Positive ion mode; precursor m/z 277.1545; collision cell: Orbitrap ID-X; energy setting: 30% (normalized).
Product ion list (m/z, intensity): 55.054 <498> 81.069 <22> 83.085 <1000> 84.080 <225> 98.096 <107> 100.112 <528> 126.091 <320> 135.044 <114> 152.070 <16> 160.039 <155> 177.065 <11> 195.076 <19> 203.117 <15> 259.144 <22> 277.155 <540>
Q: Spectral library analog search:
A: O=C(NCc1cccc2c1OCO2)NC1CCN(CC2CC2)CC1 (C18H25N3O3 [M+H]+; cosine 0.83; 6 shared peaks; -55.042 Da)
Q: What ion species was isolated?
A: [M+H]+
Q: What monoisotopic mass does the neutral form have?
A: 276.1474
Q: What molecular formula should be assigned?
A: C15H20N2O3
Q: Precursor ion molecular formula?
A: C15H21N2O3+
Q: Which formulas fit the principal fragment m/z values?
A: 100.112 C6H14N+, 83.085 C6H11+, 55.054 C4H7+
Q: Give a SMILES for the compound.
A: CC1(C)CCCN1C(=O)NCc1cccc(C(=O)O)c1
